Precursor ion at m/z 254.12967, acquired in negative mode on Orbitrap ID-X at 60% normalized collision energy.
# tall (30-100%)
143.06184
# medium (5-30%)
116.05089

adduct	[M-H]-
formula	C15H17N3O
precursor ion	C15H16N3O-
fragments	143.06184 C9H7N2-
groups	urea; benzene ring; pyridine
smiles	C1CCCC1NC(=O)Nc1cnc2ccccc2c1
